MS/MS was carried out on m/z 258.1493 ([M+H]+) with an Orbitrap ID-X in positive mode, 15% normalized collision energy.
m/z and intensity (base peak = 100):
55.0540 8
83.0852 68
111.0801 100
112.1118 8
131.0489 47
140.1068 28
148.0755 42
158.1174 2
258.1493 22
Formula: C16H19NO2
Groups: amide; benzene ring; furan
Smiles: CC1(C)CC(C(=O)NCc2coc3ccccc23)C1
